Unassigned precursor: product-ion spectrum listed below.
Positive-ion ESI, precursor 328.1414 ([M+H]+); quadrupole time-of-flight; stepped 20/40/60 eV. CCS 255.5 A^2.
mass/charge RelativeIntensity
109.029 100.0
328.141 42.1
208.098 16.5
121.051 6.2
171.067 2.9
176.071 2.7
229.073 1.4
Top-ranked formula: C16H17N5O3. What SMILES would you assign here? COC1CC(c2nnc3cnccn23)N(C(=O)c2ccc(C)o2)C1.
